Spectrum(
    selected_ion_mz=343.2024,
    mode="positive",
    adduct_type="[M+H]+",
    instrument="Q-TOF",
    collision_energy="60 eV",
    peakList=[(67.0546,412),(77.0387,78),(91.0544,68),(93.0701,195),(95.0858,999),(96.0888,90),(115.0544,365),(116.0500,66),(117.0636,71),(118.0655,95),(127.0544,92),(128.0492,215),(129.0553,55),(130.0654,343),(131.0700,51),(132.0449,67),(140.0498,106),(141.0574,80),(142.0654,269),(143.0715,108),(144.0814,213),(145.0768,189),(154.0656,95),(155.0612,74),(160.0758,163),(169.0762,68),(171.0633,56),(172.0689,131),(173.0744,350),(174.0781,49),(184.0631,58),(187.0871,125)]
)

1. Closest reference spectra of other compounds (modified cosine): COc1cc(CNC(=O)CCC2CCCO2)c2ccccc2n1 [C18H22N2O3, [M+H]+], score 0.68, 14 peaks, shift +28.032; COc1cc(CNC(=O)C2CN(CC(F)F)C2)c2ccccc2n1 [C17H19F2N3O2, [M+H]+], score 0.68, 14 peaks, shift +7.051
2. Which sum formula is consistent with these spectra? C20H26N2O3
3. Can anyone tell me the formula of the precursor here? C20H27N2O3+
4. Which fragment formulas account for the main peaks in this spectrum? 130.0654 C9H8N+; 95.0858 C7H11+; 67.0546 C5H7+
5. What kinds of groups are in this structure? amide, methoxy, benzene ring, pyridine
6. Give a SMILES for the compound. COCCC1(C(=O)NCc2cc(OC)nc3ccccc23)CCCC1
7. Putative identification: 1-(2-methoxyethyl)-N-[(2-methoxyquinolin-4-yl)methyl]cyclopentane-1-carboxamide
